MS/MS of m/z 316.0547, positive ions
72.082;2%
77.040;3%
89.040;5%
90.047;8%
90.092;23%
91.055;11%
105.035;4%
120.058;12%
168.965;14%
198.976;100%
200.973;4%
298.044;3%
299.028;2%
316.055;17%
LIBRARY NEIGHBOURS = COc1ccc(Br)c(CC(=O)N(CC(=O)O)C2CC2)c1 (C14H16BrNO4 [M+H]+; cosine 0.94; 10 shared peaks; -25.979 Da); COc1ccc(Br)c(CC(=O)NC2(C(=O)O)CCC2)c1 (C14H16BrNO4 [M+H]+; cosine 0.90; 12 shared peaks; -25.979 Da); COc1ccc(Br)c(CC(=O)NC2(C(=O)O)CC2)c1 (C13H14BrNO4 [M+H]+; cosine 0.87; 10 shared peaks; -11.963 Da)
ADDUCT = [M+H]+
NEUTRAL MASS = 315.0470
FORMULA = C13H18BrNO3
FRAGMENTS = 198.976 C8H8BrO+, 168.965 C7H6Br+, 120.058 C8H8O+, 91.055 C7H7+, 90.092 C4H12NO+
SMILES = CCC(CO)NC(=O)Cc1cc(OC)ccc1Br
INSTRUMENT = Bruker timsTOF Pro 2
COLLISION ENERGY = 20/40/60 eV combined
CCS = 160.8
